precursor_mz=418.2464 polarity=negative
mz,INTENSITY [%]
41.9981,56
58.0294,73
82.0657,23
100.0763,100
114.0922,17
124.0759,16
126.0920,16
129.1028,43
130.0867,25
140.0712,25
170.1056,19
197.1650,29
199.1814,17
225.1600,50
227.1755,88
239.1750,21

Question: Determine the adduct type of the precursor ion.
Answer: [M+Cl]-
Question: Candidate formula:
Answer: C20H37N3O4
Question: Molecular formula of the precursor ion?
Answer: C20H37ClN3O4-
Question: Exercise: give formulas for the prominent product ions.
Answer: 227.1755 C12H23N2O2-, 225.1600 C12H21N2O2-, 100.0763 C5H10NO-, 58.0294 C2H4NO-, 41.9981 CNO-
Question: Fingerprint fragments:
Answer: 41.9981 = cyanate
Question: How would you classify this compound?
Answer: Carboxylic acids and derivatives / Amino acids, peptides, and analogues
Question: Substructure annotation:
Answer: amide; aldehyde
Question: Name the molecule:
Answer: Calpain inhibitor I
Question: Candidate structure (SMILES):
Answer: C(C)(C)CC(NC(C)=O)C(=O)NC(CC(C)C)C(=O)NC(C=O)CCCC
Question: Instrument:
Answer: Orbitrap ID-X
Question: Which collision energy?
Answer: NCE 60
